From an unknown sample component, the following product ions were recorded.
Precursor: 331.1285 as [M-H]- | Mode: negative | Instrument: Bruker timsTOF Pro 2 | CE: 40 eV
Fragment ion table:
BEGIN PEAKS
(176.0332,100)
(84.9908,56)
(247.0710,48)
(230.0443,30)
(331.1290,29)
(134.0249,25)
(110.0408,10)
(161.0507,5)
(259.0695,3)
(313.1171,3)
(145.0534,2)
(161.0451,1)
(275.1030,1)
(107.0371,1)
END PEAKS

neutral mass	332.1348
formula	C15H19F3N2O3
groups	amide; alcohol; tertiary amine; benzene ring; piperidine; trifluoromethyl
smiles	CC(C(=O)Nc1ccc(OC(F)(F)F)cc1)N1CCC(O)CC1
